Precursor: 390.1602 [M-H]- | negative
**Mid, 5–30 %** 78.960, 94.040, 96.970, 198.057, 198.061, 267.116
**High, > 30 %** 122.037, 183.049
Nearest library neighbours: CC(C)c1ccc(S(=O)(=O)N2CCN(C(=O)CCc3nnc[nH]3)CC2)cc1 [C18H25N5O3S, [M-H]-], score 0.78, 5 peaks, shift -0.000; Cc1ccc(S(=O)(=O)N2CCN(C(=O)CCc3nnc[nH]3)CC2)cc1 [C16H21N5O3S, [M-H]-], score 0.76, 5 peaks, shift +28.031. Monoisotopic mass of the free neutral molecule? 391.1678. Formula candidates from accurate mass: C18H25N5O3S (-0.9 ppm), C12H26N9O2PS (+1.8 ppm), C15H32ClF2N3S2 (-5.0 ppm), C17H25F3N3O2P (+9.8 ppm); 100 CHNOPSFCl formulas within 10 ppm. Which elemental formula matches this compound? C18H25N5O3S. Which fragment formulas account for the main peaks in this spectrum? 267.116 C13H19N2O2S-, 183.049 C9H11O2S-, 122.037 C5H4N3O-. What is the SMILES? CCCc1ccc(S(=O)(=O)N2CCN(C(=O)CCc3nnc[nH]3)CC2)cc1. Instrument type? Bruker timsTOF Pro 2. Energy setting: 60 eV. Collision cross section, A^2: 198.0.
